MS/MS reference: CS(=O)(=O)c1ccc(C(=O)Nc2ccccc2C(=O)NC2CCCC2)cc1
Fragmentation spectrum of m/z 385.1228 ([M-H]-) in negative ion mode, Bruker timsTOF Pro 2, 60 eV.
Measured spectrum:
Abundant (> 30 %)	78.9865, 139.9938, 155.0175, 161.0350
Less abundant (5–30 %)	63.9638, 76.0327, 234.0800, 265.0991
